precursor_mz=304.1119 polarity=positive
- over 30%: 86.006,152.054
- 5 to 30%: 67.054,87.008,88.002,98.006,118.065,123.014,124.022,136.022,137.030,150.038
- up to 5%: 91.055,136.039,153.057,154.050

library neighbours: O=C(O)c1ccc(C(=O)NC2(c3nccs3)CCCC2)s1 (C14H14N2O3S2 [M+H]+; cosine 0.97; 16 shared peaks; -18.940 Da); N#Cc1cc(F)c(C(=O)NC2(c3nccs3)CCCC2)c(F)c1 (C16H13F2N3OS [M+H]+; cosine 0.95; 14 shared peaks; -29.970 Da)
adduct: [M+H]+
formula: C15H17N3O2S
precursor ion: C15H18N3O2S+
fragments: 152.054 C8H10NS+; 86.006 C3H4NS+; 67.054 C5H7+
groups: amide; thiazole
smiles: O=C(NC1(c2nccs2)CCCC1)c1cc(C2CC2)on1
name: 5-cyclopropyl-N-[1-(1,3-thiazol-2-yl)cyclopentyl]-1,2-oxazole-3-carboxamide
instrument: Bruker timsTOF Pro 2
collision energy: 60 eV
ccs: 171.3
